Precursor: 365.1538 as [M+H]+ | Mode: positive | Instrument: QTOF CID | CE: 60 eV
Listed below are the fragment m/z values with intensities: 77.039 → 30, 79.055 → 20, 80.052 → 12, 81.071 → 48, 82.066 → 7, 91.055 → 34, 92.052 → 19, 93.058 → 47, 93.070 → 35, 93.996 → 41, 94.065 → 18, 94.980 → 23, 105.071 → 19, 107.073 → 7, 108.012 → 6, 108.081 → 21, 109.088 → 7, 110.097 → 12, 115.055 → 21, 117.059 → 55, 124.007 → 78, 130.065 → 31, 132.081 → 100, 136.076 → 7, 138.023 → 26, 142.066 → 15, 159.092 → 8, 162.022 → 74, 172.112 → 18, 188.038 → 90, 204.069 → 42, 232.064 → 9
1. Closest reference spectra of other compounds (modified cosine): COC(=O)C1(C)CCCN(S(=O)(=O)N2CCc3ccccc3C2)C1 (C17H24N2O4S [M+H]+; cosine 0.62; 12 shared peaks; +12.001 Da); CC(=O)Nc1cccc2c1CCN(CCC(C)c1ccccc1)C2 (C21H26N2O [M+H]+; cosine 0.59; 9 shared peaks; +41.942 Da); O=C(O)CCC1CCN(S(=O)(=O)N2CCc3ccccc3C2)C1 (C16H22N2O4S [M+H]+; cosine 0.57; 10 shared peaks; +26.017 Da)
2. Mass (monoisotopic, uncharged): 364.1457
3. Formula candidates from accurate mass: C18H22ClFN4O (-0.3 ppm), C18H24N2O4S (+2.3 ppm), C11H19ClF2N10 (+4.0 ppm), C12H27Cl2FN4O3 (+5.8 ppm); 89 CHNOPSFCl formulas within 10 ppm
4. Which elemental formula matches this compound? C18H24N2O4S
5. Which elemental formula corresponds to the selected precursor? C18H25N2O4S+
6. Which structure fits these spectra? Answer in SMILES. c12ccccc1CCN(S(=O)(=O)N1CC3CCC1C(C(=O)OC)C3)C2
